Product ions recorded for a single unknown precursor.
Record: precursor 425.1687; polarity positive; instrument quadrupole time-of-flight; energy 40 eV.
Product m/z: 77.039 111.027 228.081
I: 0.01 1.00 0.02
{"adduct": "[M+H]+", "formula": "C19H28N4O3S2", "smiles": "c1cc(C)sc1CN(CC(=O)Nc1cc(C)nn1C1CCS(=O)(=O)C1)C(C)C"}
